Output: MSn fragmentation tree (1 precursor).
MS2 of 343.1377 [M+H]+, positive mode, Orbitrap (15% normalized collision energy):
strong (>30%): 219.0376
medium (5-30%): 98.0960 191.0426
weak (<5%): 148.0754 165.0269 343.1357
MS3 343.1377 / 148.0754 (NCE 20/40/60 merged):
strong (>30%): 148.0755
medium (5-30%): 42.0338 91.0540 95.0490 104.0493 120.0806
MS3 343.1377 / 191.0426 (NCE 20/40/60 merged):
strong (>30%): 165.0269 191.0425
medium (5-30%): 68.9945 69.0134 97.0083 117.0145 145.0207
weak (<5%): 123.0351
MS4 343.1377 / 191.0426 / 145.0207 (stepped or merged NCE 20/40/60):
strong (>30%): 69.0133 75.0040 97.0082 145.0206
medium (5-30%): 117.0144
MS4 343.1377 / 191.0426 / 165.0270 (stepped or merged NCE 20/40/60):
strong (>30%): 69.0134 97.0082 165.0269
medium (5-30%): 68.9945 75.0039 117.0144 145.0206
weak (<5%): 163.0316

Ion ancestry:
C15H18F3N4O2+, minus C6H8F3N3O gives C9H10NO+
C15H18F3N4O2+, minus C8H12N2O gives C7H6F3N2O+, minus C2H3F gives C5H3F2N2O+
C15H18F3N4O2+, minus C8H12N2O gives C7H6F3N2O+, minus C2H2 gives C5H4F3N2O+
Based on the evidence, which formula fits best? C15H17F3N4O2. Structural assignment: CC(C(=O)NC1(C#N)CCCCC1)n1nc(C(F)(F)F)ccc1=O.
